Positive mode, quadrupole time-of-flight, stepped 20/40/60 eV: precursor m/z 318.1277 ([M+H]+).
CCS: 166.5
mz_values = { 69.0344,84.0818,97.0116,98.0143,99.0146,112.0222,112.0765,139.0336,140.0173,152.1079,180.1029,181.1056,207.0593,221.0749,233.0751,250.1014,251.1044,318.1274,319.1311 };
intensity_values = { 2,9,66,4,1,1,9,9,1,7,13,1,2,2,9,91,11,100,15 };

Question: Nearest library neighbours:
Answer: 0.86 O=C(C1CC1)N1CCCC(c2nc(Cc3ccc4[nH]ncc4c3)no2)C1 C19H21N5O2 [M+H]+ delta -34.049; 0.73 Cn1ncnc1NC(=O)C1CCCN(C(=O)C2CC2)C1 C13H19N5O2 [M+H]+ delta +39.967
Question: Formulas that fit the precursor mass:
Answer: C16H19N3O2S (+2.0 ppm), C11H20ClN7S (+4.7 ppm), C10H24ClN3O4S (+8.9 ppm); 48 CHNOPSFCl formulas within 10 ppm
Question: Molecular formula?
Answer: C16H19N3O2S
Question: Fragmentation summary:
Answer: 250.1014 C12H16N3OS+; 233.0751 C12H13N2OS+; 139.0336 C6H7N2S+; 112.0765 C6H10NO+; 97.0116 C5H5S+
Question: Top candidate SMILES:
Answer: O=C(C1CC1)N1CCCC(c2nc(Cc3cccs3)no2)C1
